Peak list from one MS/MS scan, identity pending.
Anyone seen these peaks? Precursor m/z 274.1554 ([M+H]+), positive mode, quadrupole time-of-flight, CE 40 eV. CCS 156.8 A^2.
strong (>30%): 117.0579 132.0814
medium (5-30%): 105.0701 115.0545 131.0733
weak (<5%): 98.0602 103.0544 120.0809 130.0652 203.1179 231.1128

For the [M+H]+ case the neutral comes to 274.1554 - 1.0073 = 273.1481 Da.
Of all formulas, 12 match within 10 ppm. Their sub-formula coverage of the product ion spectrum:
C8H19N9S -1.1 ppm, 40%
C15H19N3O2 +1.5 ppm, 100%
C12H20FN3O3 -2.7 ppm, 8%
C8H16FN9O +7.1 ppm, 100%
Candidate C15H19N3O2 preferred (+1.5 ppm, RDBE 8); candidates such as C8H16FN9O achieve the same coverage only with more heteroatom kinds.
What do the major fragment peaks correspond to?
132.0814 C9H10N+, loss of C6H10N2O2
131.0733 C9H9N+, loss of C6H11N2O2
117.0579 C8H7N+, loss of C7H13N2O2
115.0545 C9H7+, loss of C6H13N3O2
105.0701 C8H9+, loss of C7H11N3O2
Suggested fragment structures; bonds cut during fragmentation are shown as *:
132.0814 *Cc1ccc2c(c1)CNC2
131.0733 *Cc1ccc2c(c1)CNC2
117.0579 *c1ccc2c(c1)CNC2
The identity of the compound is CN1CC(C(=O)NCc2ccc3c(c2)CNC3)CC1=O, formula C15H19N3O2.
Why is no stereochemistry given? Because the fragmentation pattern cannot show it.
